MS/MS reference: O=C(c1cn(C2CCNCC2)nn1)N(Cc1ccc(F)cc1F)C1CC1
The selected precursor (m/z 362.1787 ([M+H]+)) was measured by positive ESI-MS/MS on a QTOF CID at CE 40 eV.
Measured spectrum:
127.0360 (999, C7H5F2+), 84.0811 (294, C5H10N+), 82.0654 (85, C5H8N+)
Ion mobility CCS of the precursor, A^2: 187.7
